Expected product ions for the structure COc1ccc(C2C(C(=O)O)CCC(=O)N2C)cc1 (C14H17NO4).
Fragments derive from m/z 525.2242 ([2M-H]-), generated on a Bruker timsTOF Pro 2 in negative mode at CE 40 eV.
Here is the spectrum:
146.0730 3
161.0969 10
218.1183 26
262.1085 100
CCS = 223.7
